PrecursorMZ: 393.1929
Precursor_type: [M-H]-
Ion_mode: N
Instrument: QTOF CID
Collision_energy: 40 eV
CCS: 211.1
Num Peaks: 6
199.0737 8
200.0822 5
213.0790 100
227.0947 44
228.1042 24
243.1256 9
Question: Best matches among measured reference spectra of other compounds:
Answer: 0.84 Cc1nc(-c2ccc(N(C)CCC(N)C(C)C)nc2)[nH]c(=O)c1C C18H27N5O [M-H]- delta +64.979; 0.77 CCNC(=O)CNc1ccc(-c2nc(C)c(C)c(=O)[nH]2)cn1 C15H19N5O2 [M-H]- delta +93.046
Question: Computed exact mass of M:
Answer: 394.2005
Question: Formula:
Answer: C22H26N4O3
Question: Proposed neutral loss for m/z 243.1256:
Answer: C9H10O2
Question: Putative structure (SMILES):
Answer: COc1cc(C)c(CN(C)c2ccc(-c3nc(C)c(C)c(=O)[nH]3)cn2)cc1OC
